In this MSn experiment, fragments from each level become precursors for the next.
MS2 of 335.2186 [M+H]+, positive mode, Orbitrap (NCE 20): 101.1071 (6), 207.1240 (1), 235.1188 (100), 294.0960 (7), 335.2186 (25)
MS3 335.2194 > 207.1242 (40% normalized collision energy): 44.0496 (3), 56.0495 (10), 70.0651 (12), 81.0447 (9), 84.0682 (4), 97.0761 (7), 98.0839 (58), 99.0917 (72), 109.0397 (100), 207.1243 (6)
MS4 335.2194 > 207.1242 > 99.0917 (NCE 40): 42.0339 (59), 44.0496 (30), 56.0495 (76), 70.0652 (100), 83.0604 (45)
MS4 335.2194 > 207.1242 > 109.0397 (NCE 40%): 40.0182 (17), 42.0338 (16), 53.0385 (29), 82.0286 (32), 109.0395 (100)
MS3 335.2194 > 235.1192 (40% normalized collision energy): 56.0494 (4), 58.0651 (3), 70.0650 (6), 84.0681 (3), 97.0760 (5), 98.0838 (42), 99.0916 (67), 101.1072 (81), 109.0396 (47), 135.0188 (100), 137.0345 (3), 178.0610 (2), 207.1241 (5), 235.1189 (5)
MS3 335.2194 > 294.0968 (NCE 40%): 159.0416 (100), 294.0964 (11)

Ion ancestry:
C16H27N6O2+ -(C6H12N2O)-> C10H15N4O+ -(C5H4N2O)-> C5H11N2+
C16H27N6O2+ -(C6H12N2O)-> C10H15N4O+ -(C5H10N2)-> C5H5N2O+
C16H27N6O2+ -(C5H12N2)-> C11H15N4O2+
C16H27N6O2+ -(CH15N)-> C15H12N5O2+
Question: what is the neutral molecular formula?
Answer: C16H26N6O2
Question: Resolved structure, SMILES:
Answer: CN1CCN(C(=O)Cc2[nH]ncc2C(=O)N2CCN(C)CC2)CC1
Question: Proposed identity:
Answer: 1-(4-methylpiperazin-1-yl)-2-[4-(4-methylpiperazine-1-carbonyl)-1H-pyrazol-5-yl]ethan-1-one
